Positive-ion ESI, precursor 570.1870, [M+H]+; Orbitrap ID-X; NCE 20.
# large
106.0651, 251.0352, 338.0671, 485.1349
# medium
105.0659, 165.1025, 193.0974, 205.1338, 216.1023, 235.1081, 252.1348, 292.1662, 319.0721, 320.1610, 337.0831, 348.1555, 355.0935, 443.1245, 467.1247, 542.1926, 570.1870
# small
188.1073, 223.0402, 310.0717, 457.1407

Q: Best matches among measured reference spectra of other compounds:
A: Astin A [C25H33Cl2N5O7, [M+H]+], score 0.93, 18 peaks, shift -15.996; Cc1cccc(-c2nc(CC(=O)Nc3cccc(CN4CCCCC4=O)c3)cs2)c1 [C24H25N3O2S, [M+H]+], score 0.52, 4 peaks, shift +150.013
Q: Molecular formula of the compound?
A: C25H33Cl2N5O6
Q: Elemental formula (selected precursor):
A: C25H34Cl2N5O6+
Q: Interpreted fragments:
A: 542.1926 C24H34Cl2N5O5+
Q: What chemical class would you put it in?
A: Peptidomimetics / Hybrid peptides
Q: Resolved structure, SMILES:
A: CCC1NC(=O)C2C(Cl)C(Cl)CN2C(=O)C(CC)NC(=O)CC(c2ccccc2)NC(=O)C(CO)NC1=O
Q: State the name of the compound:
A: actinc
